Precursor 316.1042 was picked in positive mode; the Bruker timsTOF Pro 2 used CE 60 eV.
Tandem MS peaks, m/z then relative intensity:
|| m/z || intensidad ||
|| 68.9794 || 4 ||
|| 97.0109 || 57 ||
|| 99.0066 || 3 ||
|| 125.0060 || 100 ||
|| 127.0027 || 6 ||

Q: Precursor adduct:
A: [M+H]+
Q: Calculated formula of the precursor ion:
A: C14H22NO3S2+
Q: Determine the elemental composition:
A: C14H21NO3S2
Q: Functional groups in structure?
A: amide; sulfone; thiophene
Q: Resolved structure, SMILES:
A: O=S(C)(=O)C1CCCCC1N(C)C(=O)c1cscc1C
